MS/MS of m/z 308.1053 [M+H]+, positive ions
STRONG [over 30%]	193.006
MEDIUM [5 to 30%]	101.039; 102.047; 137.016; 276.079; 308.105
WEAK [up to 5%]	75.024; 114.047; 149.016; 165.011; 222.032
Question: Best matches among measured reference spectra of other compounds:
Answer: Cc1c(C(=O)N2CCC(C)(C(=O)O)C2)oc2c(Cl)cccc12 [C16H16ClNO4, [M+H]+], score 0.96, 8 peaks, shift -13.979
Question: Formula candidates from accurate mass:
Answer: C7H20ClFN5O3P (+1.3 ppm), C16H18ClNO3 (+1.6 ppm), C9H20F3N3OS2 (-6.4 ppm), C8H15FN7O3P (+7.2 ppm), C9H14F5N3O3 (+8.1 ppm); 46 CHNOPSFCl formulas within 10 ppm
Question: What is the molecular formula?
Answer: C16H18ClNO3
Question: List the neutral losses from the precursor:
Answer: CH4O (methanol) to 276.079
Question: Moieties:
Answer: amide, methoxy, benzene ring, piperidine, furan, aryl chloride
Question: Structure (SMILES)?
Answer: COC1CCN(C(=O)c2oc3ccc(Cl)cc3c2C)CC1
Question: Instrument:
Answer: Bruker timsTOF Pro 2
Question: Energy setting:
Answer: stepped 20/40/60 eV
Question: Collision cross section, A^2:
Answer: 172.0
